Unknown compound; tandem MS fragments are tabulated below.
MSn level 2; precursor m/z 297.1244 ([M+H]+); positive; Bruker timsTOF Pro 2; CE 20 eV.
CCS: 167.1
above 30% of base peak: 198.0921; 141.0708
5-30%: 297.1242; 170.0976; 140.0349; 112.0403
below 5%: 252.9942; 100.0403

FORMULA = C17H16N2O3
NAME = N-methyl-2-[(5-methyl-1,2-oxazol-3-yl)oxy]-N-(naphthalen-1-yl)acetamide
SMILES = Cc1cc(OCC(=O)N(C)c2cccc3ccccc23)no1
